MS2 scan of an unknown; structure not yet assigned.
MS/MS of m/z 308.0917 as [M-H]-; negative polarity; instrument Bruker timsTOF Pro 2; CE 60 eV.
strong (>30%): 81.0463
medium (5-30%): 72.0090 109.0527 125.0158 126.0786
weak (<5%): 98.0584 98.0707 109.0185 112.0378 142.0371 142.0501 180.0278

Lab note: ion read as [M-H]-, so M = 308.0917 + 1.0073 = 309.0990 Da.
46 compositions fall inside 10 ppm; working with C13H16ClN5O2 (-0.9 ppm; RDBE 8).
Main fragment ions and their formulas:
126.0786 C4H8N5-, loss of C9H7ClO2
125.0158 C7H6Cl-, loss of C6H9N5O2
109.0527 C4H5N4-, loss of C9H10ClNO2
72.0090 C2H2NO2-, loss of C11H13ClN4
Annotation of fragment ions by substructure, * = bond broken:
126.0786 *NC(C)(C)c1nnn[nH]1
125.0158 *Cc1ccccc1Cl
109.0527 *C(C)(C)c1nnn[nH]1
72.0090 *NC(=O)C(*)O
Result: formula C13H16ClN5O2, SMILES CC(C)(NC(=O)C(O)Cc1ccccc1Cl)c1nnn[nH]1
